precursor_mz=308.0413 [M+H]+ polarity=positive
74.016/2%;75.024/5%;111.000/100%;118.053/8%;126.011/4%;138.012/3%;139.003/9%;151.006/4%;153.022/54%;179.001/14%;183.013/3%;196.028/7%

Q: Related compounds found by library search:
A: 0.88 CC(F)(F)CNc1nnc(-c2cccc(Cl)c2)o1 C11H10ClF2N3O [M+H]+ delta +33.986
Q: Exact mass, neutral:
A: 307.0335
Q: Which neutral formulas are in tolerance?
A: C7H15Cl2N3O6 (+0.8 ppm), C14H13NO3S2 (+1.1 ppm), C11H9ClF3N3O2 (+1.6 ppm), C11H14FNO4S2 (-2.6 ppm), C7H2F5N9 (-4.3 ppm); 65 CHNOPSFCl formulas within 10 ppm
Q: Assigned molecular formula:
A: C11H9ClF3N3O2
Q: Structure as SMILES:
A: OC(CNc1nnc(-c2cccc(Cl)c2)o1)C(F)(F)F
Q: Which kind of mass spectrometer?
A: Bruker timsTOF Pro 2
Q: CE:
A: 40 eV
Q: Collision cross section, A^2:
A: 165.8
